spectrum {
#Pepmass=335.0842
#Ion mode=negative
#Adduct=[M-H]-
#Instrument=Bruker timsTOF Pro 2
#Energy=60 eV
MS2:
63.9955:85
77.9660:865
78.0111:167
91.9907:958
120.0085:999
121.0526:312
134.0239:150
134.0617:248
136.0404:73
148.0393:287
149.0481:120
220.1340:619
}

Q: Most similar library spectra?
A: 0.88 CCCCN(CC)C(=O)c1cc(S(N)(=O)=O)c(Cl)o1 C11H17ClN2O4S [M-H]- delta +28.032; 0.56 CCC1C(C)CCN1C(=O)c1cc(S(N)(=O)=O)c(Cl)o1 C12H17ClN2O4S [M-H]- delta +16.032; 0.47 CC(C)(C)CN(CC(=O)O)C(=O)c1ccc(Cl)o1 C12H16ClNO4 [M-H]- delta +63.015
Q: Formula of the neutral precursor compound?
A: C13H21ClN2O4S
Q: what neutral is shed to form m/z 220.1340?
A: ClH2NO2S
Q: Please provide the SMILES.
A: CCC(CC)CN(CC)C(=O)c1cc(S(N)(=O)=O)c(Cl)o1
Q: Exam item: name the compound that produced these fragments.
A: 5-chloro-N-ethyl-N-(2-ethylbutyl)-4-sulfamoylfuran-2-carboxamide
